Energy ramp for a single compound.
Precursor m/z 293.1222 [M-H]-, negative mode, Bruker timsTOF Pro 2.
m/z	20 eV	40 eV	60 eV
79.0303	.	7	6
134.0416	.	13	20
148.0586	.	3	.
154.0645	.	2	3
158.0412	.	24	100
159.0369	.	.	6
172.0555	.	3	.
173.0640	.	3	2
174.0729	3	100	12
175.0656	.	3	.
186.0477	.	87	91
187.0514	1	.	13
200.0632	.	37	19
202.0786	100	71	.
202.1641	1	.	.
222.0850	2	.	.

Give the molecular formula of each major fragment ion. 202.0786 C11H9FN3-, 200.0632 C11H7FN3-, 186.0477 C10H5FN3-, 174.0729 C11H9FN-. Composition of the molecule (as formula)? C14H16F2N4O. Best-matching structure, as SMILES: CCNC(=O)Nc1c(C)cnn1Cc1cc(F)ccc1F. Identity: 1-{1-[(2,5-difluorophenyl)methyl]-4-methyl-1H-pyrazol-5-yl}-3-ethylurea.
